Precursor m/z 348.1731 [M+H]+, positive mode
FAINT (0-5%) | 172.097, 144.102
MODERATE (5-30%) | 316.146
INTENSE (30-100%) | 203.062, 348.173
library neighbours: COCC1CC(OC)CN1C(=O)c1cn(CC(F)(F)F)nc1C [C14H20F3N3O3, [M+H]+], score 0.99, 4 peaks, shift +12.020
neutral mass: 347.1645
candidate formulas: C18H22FN3O3 (+3.8 ppm), C18H22F5N (-4.1 ppm), C10H26FN5O5S (+5.6 ppm), C17H30ClNO2S (-7.9 ppm), C11H27F2N5OS2 (+9.5 ppm); 52 CHNOPSFCl formulas within 10 ppm
formula: C18H22FN3O3
precursor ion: C18H23FN3O3+
fragments: 316.146 C17H19FN3O2+, 203.062 C11H8FN2O+, 172.097 C8H14NO3+
rdbe: 9
smiles: COCC1CC(OC)CN1C(=O)c1cnn(-c2ccc(F)cc2)c1C
instrument: Bruker timsTOF Pro 2
collision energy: 20 eV
ccs: 184.1
